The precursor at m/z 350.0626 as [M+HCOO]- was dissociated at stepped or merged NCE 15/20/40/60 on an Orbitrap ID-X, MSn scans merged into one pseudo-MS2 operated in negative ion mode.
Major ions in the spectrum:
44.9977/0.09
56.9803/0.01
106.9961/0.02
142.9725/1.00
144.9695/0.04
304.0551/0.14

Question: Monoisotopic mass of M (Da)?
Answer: 305.0641
Question: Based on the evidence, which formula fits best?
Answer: C16H16ClNOS
Question: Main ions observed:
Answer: 142.9725 C6H4ClS-
Question: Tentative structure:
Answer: Cc1ccc(NC(=O)CCSc2ccc(Cl)cc2)cc1
